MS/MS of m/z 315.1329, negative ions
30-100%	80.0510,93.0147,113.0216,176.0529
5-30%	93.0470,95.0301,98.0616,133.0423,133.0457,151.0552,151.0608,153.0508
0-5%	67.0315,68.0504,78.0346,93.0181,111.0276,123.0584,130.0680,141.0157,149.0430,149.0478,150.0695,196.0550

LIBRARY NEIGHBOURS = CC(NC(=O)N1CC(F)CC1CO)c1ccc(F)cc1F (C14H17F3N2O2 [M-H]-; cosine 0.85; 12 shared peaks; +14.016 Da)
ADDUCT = [M-H]-
NEUTRAL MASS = 316.1399
FORMULA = C15H19F3N2O2
PRECURSOR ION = C15H18F3N2O2-
FRAGMENTS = 153.0508 C9H7F2-, 93.0147 C6H2F-, 80.0510 C5H6N-
SMILES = CCC(NC(=O)N1CC(F)CC1CO)c1ccc(F)cc1F
INSTRUMENT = Bruker timsTOF Pro 2
COLLISION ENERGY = 40 eV
CCS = 170.7
